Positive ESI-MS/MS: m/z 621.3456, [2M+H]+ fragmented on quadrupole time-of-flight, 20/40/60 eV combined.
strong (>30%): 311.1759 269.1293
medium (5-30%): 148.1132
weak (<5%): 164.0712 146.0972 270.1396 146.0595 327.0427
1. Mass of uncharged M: 310.1681
2. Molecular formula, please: C19H22N2O2
3. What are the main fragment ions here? 311.1759 C19H23N2O2+; 269.1293 C16H17N2O2+; 164.0712 C9H10NO2+; 148.1132 C10H14N+; 146.0972 C10H12N+
4. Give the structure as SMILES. Cc1cc2c(cc1C)N(C(=O)c1ncccc1OC(C)C)CC2
